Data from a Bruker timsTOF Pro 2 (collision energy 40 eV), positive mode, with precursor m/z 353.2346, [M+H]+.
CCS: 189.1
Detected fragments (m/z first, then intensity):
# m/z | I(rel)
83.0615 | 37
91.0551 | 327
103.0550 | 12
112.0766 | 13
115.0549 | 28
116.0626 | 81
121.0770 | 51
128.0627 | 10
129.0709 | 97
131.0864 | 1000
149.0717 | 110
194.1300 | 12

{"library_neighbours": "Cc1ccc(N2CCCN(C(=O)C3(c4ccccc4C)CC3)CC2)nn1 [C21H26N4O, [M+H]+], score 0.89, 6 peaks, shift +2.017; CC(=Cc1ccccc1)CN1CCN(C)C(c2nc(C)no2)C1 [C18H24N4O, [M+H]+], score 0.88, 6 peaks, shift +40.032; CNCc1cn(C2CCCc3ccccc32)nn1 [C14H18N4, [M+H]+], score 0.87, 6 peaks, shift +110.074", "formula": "C21H28N4O", "fragments": "149.0717 C8H9N2O+, 131.0864 C10H11+, 91.0551 C7H7+", "diagnostic_ions": "91.0551 = benzyl/tropylium", "smiles": "CCN1C(=O)CC(CNCC(C)=Cc2ccccc2)C1c1nccn1C"}
